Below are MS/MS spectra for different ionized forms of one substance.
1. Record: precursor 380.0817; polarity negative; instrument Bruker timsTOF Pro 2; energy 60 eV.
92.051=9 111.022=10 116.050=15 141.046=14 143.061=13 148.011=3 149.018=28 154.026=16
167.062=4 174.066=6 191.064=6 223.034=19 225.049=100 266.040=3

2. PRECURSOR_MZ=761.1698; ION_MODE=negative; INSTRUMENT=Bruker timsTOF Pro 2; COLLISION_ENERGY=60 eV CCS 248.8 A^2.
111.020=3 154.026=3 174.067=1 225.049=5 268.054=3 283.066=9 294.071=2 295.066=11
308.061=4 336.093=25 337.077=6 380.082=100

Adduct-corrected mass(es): 381.0890 from 380.0817 as [M-H]-, 381.0885 from 761.1698 as [2M-H]-.
Elemental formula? C18H15N5O3S. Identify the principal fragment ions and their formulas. from the [M-H]- precursor, 225.049 C13H9N2S-, 223.034 C13H7N2S-, 154.026 C5H4N3O3-, 149.018 C7H5N2S-, 141.046 C9H5N2-. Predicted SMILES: C(CNC(=O)c1cn(-c2ccccc2)nc1-c1cccs1)c1nc(=O)o[nH]1.
